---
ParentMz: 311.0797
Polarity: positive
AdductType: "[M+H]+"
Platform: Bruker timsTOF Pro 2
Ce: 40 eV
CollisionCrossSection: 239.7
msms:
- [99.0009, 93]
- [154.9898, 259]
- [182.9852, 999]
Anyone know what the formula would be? C14H15ClN2O4. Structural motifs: amide; benzene ring; pyrrolidine; aryl chloride. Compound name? (3S,4S)-1-(7-chloro-1,3-dioxaindane-5-carbonyl)-4-methylpyrrolidine-3-carboxamide. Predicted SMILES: Clc1cc(C(=O)N2CC(C)C(C(N)=O)C2)cc2c1OCO2.
